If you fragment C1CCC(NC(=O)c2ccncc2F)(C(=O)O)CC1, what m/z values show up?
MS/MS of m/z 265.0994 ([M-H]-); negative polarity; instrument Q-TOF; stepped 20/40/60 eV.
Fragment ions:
76.0195   11% = C5H2N-
96.0256   100% = C5H3FN-
132.0332   3% = C7H4N2O-
133.0411   4% = C7H5N2O-
158.0489   12% = C9H6N2O-
201.1034   64% = C12H13N2O-
221.1096   6% = C12H14FN2O-
265.0992   44% = C13H14FN2O3-
Collision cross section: 160.9
